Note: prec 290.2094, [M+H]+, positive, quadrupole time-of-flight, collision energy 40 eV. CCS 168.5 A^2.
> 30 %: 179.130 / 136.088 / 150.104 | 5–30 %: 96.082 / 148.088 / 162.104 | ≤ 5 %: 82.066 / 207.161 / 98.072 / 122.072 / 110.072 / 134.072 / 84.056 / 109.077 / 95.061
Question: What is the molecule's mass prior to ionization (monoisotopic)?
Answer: 289.2015
Question: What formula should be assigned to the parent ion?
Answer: C14H24N7+
Question: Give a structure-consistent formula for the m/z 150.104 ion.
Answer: C8H12N3+
Question: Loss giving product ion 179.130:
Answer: C5H9N3
Question: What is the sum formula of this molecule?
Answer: C14H23N7
Question: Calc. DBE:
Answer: 7
Question: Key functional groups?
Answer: tertiary amine; piperidine
Question: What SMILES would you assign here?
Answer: CCCn1ncnc1CN1CCCCC1c1n[nH]c(C)n1
